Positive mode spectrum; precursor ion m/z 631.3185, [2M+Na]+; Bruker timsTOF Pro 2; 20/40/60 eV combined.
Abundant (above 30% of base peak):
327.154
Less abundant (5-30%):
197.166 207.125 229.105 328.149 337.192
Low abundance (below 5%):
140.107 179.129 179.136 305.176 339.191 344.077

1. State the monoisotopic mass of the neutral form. 304.1648
2. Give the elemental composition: C14H20N6O2
3. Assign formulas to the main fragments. 327.154 C14H20N6NaO2+, 207.125 C10H15N4O+
4. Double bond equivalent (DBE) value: 8
5. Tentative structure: CCc1noc(C(C)N2CCN(c3cnn(C)c3)C(=O)C2)n1
